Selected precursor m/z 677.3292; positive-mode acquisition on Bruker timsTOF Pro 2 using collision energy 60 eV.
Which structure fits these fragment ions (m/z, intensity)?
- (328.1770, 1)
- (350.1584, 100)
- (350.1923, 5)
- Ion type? [2M+Na]+
- Formula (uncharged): C17H21N5O2
- Peak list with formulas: 350.1584 C17H21N5NaO2+
